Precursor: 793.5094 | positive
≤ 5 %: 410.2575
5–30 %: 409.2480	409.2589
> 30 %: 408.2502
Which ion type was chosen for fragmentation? [2M+Na]+
Determine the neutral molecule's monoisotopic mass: 385.2590
Molecular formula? C20H31N7O
Instrument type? Bruker timsTOF Pro 2
CE: 20/40/60 eV combined
CCS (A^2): 287.8
